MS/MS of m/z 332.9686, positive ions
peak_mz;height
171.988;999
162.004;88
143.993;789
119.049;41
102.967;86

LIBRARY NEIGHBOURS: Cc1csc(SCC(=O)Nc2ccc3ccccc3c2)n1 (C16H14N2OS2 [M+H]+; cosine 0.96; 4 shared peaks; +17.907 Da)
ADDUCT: [M+H]+
CANDIDATE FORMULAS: C12HClF4N2O3 (+0.4 ppm), C12H10Cl2N2OS2 (+0.5 ppm), C11H10ClN2O2PS2 (+1.0 ppm), C7H13Cl2F2O4PS (-1.2 ppm), C8H3F3O11 (-4.3 ppm); 45 CHNOPSFCl formulas within 5 ppm
FORMULA: C12H10Cl2N2OS2
FRAGMENTS: 171.988 C6H6NOS2+; 143.993 C5H6NS2+
SMILES: Cc1csc(SCC(=O)Nc2c(Cl)cccc2Cl)n1
INSTRUMENT: Orbitrap ID-X
COLLISION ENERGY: NCE 30
